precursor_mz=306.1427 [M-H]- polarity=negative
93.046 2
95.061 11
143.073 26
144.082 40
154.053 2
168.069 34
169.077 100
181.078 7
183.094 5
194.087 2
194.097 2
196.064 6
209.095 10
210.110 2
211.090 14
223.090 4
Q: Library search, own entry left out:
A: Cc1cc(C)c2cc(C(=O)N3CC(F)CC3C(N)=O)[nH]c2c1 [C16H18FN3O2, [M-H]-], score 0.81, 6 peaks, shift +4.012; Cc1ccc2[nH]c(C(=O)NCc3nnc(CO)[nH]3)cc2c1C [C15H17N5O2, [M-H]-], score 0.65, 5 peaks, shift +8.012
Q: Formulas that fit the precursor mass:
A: C16H19F2N3O (+1.2 ppm), C10H21N5O6 (+2.6 ppm), C15H24ClF2NO (-4.8 ppm); 21 CHNOPSFCl formulas within 10 ppm
Q: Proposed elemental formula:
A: C16H19F2N3O
Q: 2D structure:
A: Cc1cc(C)c2cc(C(=O)N3CCNCC3C(F)F)[nH]c2c1
Q: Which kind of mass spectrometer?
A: Bruker timsTOF Pro 2
Q: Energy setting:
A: 60 eV
Q: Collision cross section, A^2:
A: 173.2
